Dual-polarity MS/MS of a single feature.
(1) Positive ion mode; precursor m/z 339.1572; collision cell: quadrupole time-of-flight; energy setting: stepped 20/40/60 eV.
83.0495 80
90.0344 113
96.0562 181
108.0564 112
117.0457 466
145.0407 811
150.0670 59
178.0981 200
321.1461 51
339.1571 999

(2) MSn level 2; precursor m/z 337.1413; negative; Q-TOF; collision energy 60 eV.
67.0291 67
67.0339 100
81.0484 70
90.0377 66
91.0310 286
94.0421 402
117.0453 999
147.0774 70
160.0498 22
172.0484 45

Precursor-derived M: 338.1499 from 339.1572 as [M+H]+, 338.1486 from 337.1413 as [M-H]-.
1. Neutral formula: C17H18N6O2
2. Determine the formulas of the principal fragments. from the [M+H]+ precursor, 178.0981 C9H12N3O+, 145.0407 C8H5N2O+, 117.0457 C7H5N2+, 96.0562 C4H6N3+, 90.0344 C6H4N+
3. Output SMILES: O=C(NC1CCOCC1Nc1ccncn1)c1ccn2cncc2c1
